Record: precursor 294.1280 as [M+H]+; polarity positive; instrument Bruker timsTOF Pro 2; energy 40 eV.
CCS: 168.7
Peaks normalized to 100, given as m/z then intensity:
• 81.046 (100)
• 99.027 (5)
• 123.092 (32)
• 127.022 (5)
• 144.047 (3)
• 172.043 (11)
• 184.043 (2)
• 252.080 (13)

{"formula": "C14H19N3O2S", "smiles": "CC(C)n1ccc(CN2C(=O)CC3(CCSC3)C2=O)n1"}
